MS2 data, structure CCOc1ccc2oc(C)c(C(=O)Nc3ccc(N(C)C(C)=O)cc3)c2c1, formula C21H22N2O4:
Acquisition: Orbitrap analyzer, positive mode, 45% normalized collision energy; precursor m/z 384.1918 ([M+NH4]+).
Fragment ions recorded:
(91.0538 100)
(119.0851 40)
(146.0959 7)
(150.0911 6)
(203.0699 16)
(220.1076 13)
(338.1861 6)
(384.1915 6)
